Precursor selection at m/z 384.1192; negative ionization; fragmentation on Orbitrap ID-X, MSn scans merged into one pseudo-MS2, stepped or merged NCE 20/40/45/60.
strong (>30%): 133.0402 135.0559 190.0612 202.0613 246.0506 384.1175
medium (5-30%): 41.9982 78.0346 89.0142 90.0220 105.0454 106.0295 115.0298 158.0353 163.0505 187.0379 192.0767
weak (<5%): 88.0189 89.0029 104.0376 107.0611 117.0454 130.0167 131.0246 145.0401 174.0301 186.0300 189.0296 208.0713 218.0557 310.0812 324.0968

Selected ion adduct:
[M-H]-
Which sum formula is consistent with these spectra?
C19H19N3O6
Fragment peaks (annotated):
246.0506 C11H8N3O4-, 202.0613 C10H8N3O2-, 190.0612 C9H8N3O2-, 163.0505 C8H7N2O2-, 135.0559 C7H7N2O-, 133.0402 C7H5N2O-, 90.0220 C5H2N2-, 41.9982 CNO-
Connectivity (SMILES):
COc1cccc(C2C3=C(COC3=O)Nc3c2c(=O)n(C)c(=O)n3C)c1OC
